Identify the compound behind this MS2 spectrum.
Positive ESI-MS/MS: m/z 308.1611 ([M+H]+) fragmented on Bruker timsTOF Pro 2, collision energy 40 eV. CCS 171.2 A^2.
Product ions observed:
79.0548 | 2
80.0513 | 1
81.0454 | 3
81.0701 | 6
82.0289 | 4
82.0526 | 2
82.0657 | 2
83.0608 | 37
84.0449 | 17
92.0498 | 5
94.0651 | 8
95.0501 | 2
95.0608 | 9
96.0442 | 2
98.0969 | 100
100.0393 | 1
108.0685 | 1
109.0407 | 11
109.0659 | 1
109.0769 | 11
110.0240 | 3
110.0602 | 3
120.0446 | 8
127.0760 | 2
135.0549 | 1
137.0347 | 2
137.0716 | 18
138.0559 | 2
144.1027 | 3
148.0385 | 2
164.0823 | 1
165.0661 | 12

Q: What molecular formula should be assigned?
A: C15H21N3O4
Q: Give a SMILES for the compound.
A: O=C(CCc1nc(C2CC2)no1)NC1(C(=O)O)CCCCC1
